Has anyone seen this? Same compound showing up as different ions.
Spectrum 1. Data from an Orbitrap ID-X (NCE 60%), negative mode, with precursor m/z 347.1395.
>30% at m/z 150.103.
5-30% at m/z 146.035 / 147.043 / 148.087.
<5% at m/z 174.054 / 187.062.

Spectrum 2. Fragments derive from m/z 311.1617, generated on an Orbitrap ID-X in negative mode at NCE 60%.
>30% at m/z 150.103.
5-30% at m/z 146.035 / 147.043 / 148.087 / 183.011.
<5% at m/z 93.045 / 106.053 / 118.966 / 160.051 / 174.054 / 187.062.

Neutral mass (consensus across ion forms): 312.1701 from 347.1395 as [M+Cl]-; 312.1690 from 311.1617 as [M-H]-
- Determine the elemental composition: C16H20N6O
- Product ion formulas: from the [M-H]- precursor, 187.062 C9H7N4O-; 150.103 C8H12N3-; 148.087 C8H10N3-; 146.035 C7H4N3O-; 93.045 C5H5N2-
- Structure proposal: COc1ccc2[nH]c(CN3CCC(c4ncc[nH]4)CC3)nc2n1
